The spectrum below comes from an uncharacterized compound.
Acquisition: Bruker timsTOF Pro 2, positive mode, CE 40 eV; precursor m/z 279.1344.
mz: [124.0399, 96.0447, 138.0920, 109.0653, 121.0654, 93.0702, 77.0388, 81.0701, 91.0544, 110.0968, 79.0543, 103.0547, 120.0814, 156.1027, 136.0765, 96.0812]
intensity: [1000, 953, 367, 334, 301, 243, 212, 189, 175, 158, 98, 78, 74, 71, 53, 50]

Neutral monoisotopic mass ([M+H]+): 279.1344 - 1.0073 = 278.1271 Da
Note: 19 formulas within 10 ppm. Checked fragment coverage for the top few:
C14H18N2O4 +1.7 ppm, 100%
C12H20F2N2OS +2.5 ppm, 74%
C8H19N6O3P +5.4 ppm, 98%
C12H15FN6O -7.2 ppm, 75%
C14H18N2O4 (+1.7 ppm, RDBE 7) gives the best fit to the product ions.
Peak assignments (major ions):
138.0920 C8H12NO+, loss of C6H7NO3
124.0399 C6H6NO2+, loss of C8H13NO2
121.0654 C8H9O+, loss of C6H10N2O3
109.0653 C7H9O+, loss of C7H10N2O3
96.0447 C5H6NO+, loss of C9H13NO3
93.0702 C7H9+, loss of C7H10N2O4
91.0544 C7H7+, loss of C7H12N2O4
81.0701 C6H9+, loss of C8H10N2O4
77.0388 C6H5+, loss of C8H14N2O4
Structure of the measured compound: 6-[2-(5-methyl-1,2-oxazol-3-yl)acetyl]-6-azaspiro[2.5]octane-1-carboxylic acid, C14H18N2O4, Cc1cc(CC(=O)N2CCC3(CC2)CC3C(=O)O)no1.
